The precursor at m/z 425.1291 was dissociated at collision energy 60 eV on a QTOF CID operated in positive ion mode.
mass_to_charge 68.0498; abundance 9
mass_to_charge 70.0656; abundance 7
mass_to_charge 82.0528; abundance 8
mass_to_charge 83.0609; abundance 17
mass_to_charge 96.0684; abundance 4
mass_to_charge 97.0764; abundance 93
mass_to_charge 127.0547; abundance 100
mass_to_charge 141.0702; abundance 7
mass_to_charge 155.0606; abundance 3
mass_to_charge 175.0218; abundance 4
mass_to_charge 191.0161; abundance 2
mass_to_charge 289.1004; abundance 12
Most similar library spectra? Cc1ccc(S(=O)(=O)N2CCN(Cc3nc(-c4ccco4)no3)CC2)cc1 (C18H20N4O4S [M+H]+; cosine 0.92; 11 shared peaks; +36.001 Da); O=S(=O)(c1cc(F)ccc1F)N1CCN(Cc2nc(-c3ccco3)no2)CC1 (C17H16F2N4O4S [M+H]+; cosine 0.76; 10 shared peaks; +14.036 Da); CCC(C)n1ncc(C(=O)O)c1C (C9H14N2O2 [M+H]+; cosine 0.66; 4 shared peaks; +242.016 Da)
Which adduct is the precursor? [M+H]+
What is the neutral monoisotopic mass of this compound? 424.1205
Which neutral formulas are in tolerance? C21H20N4O4S (+3.1 ppm), C16H24ClF2N4O3P (-5.7 ppm), C18H21F5N2O2S (-6.1 ppm); 242 CHNOPSFCl formulas within 10 ppm
Molecular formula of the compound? C21H20N4O4S
Formula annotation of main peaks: 127.0547 C10H7+; 97.0764 C5H9N2+; 83.0609 C4H7N2+
Proposed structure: O=S(=O)(c1ccc2ccccc2c1)N1CCN(Cc2nc(-c3ccco3)no2)CC1
